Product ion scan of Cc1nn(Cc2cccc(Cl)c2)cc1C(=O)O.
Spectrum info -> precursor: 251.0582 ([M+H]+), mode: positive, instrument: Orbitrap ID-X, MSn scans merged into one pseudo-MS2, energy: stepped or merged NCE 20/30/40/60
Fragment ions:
Strong at m/z 125.015.
Medium at m/z 63.023; 72.984; 89.038; 90.046; 98.999; 251.058.
Weak at m/z 65.038; 74.999.
